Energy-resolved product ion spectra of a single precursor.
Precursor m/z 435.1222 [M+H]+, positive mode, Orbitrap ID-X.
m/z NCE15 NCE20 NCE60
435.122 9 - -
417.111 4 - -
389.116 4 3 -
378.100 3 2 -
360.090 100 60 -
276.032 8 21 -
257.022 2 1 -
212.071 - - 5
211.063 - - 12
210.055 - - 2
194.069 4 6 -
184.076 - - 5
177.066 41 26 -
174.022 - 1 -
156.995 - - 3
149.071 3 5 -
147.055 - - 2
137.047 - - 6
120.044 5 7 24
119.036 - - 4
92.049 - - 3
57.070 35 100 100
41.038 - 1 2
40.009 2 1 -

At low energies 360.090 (C18H18NO5S+) dominates the spectrum; 57.070 (C4H9+) does so at high energies.
1. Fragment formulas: 360.090 C18H18NO5S+; 276.032 C13H10NO4S+; 177.066 C9H9N2O2+; 120.044 C7H6NO+; 57.070 C4H9+
2. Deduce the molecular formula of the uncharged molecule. C20H22N2O7S
3. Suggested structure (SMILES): CC(C)(C)C(=O)Oc1ccc(S(=O)(=O)Nc2ccccc2C(=O)NCC(=O)O)cc1
4. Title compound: Sivelestat
